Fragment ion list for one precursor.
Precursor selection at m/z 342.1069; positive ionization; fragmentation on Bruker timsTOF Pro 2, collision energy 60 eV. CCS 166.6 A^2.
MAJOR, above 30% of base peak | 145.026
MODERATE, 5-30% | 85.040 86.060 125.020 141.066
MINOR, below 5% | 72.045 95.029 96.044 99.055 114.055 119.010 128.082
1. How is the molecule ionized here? [M+H]+
2. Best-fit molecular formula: C15H14F3N3O3
3. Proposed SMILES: Cc1nnc(C2CN(C(=O)Cc3cc(F)c(F)cc3F)CCO2)o1
4. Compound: 1-[2-(5-methyl-1,3,4-oxadiazol-2-yl)morpholin-4-yl]-2-(2,4,5-trifluorophenyl)ethan-1-one
